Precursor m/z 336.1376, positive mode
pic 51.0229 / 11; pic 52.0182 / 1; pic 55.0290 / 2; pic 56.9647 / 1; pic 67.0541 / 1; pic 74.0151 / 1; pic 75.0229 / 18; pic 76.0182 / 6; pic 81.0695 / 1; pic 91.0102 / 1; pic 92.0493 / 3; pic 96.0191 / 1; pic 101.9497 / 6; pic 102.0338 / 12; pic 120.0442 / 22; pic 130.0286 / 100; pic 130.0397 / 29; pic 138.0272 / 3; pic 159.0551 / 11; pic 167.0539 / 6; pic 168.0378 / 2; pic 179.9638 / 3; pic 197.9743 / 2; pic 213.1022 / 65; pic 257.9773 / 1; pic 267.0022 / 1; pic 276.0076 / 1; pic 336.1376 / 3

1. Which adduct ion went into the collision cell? [M+H]+
2. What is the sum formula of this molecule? C16H21N3O3S
3. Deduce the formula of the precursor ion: C16H22N3O3S+
4. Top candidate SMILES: CCS(=O)(=O)N(C)C1CCN(C(=O)c2cccc(C#N)c2)CC1
5. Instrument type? Orbitrap ID-X, MSn scans merged into one pseudo-MS2
6. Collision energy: NCE 15/20/40/60 merged
